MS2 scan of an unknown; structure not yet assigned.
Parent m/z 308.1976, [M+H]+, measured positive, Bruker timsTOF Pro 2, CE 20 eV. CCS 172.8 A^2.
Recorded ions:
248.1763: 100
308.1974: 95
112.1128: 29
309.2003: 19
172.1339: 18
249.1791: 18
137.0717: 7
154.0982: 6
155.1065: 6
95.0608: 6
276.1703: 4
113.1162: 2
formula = C16H25N3O3
smiles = COC(=O)C1(NC(=O)CCc2ccnn2C)CCCCCC1
